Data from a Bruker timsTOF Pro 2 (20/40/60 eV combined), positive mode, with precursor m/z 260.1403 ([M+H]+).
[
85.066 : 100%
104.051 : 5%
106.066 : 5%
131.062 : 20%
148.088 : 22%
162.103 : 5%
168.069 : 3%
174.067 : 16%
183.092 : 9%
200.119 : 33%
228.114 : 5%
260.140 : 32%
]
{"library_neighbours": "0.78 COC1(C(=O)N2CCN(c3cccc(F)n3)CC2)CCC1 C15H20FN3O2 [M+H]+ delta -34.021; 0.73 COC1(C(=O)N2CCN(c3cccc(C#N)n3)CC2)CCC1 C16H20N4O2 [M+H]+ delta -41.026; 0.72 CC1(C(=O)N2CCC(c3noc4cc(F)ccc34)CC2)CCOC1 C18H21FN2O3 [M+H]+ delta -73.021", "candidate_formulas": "C14H17N3O2 (+3.7 ppm), C11H21ClF3N (+6.0 ppm), C11H21N3O2S (-9.4 ppm), C7H14FN9O (+9.6 ppm); 13 CHNOPSFCl formulas within 10 ppm", "formula": "C14H17N3O2", "smiles": "COC(c1nc(-c2ncccc2CC)no1)C1CC1", "name": "2-{5-[cyclopropyl(methoxy)methyl]-1,2,4-oxadiazol-3-yl}-3-ethylpyridine"}
